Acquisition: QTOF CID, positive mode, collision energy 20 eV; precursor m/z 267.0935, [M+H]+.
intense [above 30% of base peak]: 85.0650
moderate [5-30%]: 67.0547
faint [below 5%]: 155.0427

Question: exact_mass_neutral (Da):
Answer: 266.0867
Question: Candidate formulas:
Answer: C13H12F2N2O2 (-1.7 ppm), C15H16ClFO (-4.3 ppm), C10H13F3N2O3 (-6.0 ppm), C19H10N2 (+6.9 ppm), C12H17ClF2O2 (-8.6 ppm); 26 CHNOPSFCl formulas within 10 ppm
Question: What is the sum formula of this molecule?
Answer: C13H12F2N2O2
Question: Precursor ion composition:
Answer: C13H13F2N2O2+
Question: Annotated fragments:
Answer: 155.0427 C7H5F2N2+, 85.0650 C5H9O+, 67.0547 C5H7+
Question: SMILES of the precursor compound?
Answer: Fc1ccc(-c2noc(C3CCCCO3)n2)cc1F
